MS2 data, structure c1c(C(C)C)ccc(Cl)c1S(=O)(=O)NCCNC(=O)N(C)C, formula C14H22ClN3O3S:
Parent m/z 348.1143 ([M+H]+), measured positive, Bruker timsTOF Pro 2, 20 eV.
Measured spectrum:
high, > 30 %: 348.1151 [C14H23ClN3O3S+] 303.0567 [C12H16ClN2O3S+] 115.0871 [C5H11N2O+]. mid, 5–30 %: 217.0091 [C9H10ClO2S+] 181.0529 72.0452 [C3H6NO+]. low, ≤ 5 %: 153.0470 [C9H10Cl+] 259.0676 [C11H16ClN2OS+].
CCS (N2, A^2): 181.8
